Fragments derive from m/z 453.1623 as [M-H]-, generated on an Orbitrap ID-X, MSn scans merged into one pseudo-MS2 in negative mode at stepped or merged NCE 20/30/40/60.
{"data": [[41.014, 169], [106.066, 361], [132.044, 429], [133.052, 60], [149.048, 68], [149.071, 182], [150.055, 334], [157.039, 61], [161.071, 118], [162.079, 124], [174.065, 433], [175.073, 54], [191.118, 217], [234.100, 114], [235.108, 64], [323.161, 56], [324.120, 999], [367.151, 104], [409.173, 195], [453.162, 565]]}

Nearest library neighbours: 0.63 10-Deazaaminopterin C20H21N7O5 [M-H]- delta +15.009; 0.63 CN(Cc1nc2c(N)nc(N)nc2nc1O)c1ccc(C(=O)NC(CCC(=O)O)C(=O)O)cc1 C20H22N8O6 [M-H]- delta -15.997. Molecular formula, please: C20H22N8O5. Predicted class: Amino acids, peptides, and analogues. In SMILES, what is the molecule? CN(Cc1cnc2nc(N)nc(N)c2n1)c1ccc(C(=O)NC(CCC(=O)O)C(=O)O)cc1. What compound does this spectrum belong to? methotrexate.
